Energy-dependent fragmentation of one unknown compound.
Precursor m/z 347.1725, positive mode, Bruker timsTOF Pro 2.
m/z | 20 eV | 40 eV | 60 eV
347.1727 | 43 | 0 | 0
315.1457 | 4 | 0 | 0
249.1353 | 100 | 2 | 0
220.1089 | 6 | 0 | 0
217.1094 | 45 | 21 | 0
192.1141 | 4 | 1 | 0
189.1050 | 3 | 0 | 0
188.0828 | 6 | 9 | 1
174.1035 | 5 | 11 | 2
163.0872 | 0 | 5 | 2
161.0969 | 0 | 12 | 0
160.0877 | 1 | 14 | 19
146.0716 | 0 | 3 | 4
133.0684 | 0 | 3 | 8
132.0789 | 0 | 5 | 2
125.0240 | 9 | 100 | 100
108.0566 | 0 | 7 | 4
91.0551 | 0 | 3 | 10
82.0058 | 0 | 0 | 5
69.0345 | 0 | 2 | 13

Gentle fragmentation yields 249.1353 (C12H17N4O2+) as the main ion, while stronger fragmentation makes 125.0240 (C6H5O3+) the main ion.
Adduct: [M+H]+
Formula: C17H22N4O4
Smiles: COCc1n[nH]c(C2CN(C(=O)c3ccc(OC)o3)CC2C2CC2)n1
